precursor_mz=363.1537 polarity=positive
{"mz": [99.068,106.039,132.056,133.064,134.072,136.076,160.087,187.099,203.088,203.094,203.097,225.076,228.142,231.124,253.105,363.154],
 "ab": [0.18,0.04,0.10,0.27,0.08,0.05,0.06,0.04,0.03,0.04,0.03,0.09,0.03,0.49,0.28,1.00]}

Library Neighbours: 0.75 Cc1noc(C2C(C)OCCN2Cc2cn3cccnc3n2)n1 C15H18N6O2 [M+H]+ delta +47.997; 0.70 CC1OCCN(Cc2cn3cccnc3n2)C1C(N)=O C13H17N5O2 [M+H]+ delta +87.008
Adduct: [M+Na]+
Neutral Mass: 340.1648
Candidate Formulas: C17H20N6O2 (-0.9 ppm), C12H21ClN10 (+1.6 ppm), C13H26ClFN4O3 (-9.6 ppm); 45 CHNOPSFCl formulas within 10 ppm
Formula: C17H20N6O2
Precursor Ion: C17H20N6NaO2+
Fragments: 253.105 C12H14N4NaO+, 231.124 C12H15N4O+, 203.094 C10H11N4O+, 160.087 C9H10N3+, 136.076 C8H10NO+, 134.072 C7H8N3+, 132.056 C7H6N3+, 106.039 C5H4N3+
Name: (2R,3S)-3-(3-cyclopropyl-1,2,4-oxadiazol-5-yl)-4-({imidazo[1,2-a]pyrimidin-2-yl}methyl)-2-methylmorpholine
Smiles: CC1OCCN(Cc2cn3cccnc3n2)C1c1nc(C2CC2)no1
Instrument: Bruker timsTOF Pro 2
Collision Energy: stepped 20/40/60 eV
Ccs: 184.5
